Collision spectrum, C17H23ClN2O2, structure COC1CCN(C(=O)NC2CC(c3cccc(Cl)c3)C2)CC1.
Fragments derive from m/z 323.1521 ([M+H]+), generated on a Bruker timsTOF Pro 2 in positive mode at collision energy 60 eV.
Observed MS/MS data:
[67.055, 0.09] (C5H7+)
[71.049, 0.03] (C4H7O+)
[82.066, 0.08] (C5H8N+)
[83.074, 0.03] (C5H9N+)
[84.081, 1.00] (C5H10N+)
[89.041, 0.04]
[115.055, 0.52] (C9H7+)
[125.015, 0.59] (C7H6Cl+)
[127.054, 0.21] (C10H7+)
[128.063, 0.32] (C10H8+)
[129.071, 0.67] (C10H9+)
[130.078, 0.62] (C10H10+)
[137.017, 0.03] (C8H6Cl+)
[150.024, 0.03] (C9H7Cl+)
[279.106, 0.03] (C15H18ClNO2+)
